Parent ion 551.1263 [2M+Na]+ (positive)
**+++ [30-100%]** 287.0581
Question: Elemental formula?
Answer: C11H12N4O2S
Question: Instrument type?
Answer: Bruker timsTOF Pro 2
Question: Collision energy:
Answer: 20 eV
Question: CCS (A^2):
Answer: 209.1
